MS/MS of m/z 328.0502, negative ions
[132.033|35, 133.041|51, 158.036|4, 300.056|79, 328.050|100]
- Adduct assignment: [M-H]-
- Formulas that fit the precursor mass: C16H12ClN3O3 (+2.3 ppm), C6H15F4N5O2S2 (-8.7 ppm), C10H17Cl2N3O5 (+9.0 ppm); 85 CHNOPSFCl formulas within 10 ppm
- From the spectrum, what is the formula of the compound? C16H12ClN3O3
- List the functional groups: amide, benzene ring, aryl chloride
- Which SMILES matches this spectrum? O=C(NCc1cccc(Cl)c1)c1ccc2[nH]c(=O)c(=O)[nH]c2c1
- Instrument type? Bruker timsTOF Pro 2
- Energy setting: 20/40/60 eV combined
- Collision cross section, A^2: 185.6
